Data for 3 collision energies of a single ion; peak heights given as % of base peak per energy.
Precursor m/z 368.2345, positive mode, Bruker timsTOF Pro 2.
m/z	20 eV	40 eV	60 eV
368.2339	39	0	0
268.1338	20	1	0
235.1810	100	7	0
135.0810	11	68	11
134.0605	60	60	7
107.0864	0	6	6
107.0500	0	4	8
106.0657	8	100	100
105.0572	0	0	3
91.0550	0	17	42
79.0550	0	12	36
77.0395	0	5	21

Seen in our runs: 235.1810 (C14H23N2O+) tops the low-energy scan, 106.0657 (C7H8N+) tops the high-energy scan.
Fragmented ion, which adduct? [M+H]+. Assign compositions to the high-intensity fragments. 235.1810 C14H23N2O+; 135.0810 C9H11O+; 134.0605 C8H8NO+; 106.0657 C7H8N+; 91.0550 C7H7+; 79.0550 C6H7+; 77.0395 C6H5+. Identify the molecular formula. C22H29N3O2. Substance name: 1-(2-cyclopropyl-1H-pyrrole-3-carbonyl)-4-[(2-ethoxyphenyl)methyl]-2-methylpiperazine. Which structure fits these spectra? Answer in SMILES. CCOc1ccccc1CN1CCN(C(=O)c2cc[nH]c2C2CC2)C(C)C1.
